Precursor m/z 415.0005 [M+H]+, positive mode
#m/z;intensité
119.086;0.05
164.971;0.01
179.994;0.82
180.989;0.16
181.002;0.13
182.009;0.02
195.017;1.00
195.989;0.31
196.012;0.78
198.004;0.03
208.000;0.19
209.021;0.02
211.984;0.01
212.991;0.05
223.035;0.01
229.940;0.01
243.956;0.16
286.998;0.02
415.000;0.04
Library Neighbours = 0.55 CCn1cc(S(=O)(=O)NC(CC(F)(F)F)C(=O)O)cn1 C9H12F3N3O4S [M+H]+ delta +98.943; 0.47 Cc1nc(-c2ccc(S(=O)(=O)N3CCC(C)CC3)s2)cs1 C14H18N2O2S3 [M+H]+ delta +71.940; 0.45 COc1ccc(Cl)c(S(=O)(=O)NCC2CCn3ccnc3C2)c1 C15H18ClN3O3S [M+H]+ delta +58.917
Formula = C16H15ClN2O3S3
Groups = sulfonamide, thioether, benzene ring, thiazole, aryl chloride
Smiles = CSc1nc2ccc(S(=O)(=O)NCCOc3ccc(Cl)cc3)cc2s1
Name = N-[2-(4-chlorophenoxy)ethyl]-2-(methylsulfanyl)-1,3-benzothiazole-6-sulfonamide
Instrument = Orbitrap ID-X
Collision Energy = NCE 45%
